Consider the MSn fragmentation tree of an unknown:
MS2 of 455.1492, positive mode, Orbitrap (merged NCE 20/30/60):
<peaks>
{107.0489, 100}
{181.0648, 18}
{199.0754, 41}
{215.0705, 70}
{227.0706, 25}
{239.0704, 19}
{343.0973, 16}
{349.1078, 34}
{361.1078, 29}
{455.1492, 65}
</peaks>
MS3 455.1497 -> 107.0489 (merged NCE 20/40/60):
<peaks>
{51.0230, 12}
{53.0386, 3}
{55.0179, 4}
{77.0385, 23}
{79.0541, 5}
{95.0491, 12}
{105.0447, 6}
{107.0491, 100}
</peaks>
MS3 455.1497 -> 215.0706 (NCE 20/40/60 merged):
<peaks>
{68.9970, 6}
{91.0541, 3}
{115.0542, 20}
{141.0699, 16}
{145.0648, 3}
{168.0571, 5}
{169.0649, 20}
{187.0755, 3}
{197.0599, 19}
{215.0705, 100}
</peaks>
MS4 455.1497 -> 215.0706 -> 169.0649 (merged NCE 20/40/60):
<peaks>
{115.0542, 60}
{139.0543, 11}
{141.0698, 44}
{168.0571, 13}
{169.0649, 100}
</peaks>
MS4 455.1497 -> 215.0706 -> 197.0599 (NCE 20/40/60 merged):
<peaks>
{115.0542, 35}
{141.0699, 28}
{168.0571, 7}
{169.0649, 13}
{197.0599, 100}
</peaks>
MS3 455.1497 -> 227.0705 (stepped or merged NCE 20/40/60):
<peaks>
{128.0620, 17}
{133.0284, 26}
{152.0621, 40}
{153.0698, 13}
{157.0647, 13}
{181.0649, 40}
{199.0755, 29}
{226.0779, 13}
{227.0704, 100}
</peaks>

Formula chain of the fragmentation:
C28H23O6+ -(C21H16O5)-> C7H7O+
C28H23O6+ -(C15H12O3)-> C13H11O3+ -(CH2O2)-> C12H9O+
C28H23O6+ -(C15H12O3)-> C13H11O3+ -(H2O)-> C13H9O2+
C28H23O6+ -(C14H12O3)-> C14H11O3+
{"adduct": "[M+H]+", "formula": "C28H22O6", "class": "Phenylpropanoids and polyketides > 2-arylbenzofuran flavonoids", "np_class": "Shikimates and Phenylpropanoids > Stilbenoids", "name": "Epsilon-viniferin", "smiles": "Oc1ccc(C=Cc2cc(O)cc3c2C(c2cc(O)cc(O)c2)C(c2ccc(O)cc2)O3)cc1", "reported_from": "Vitis vinifera, Gnetum parvifolium, Vitis heyneana, among others"}
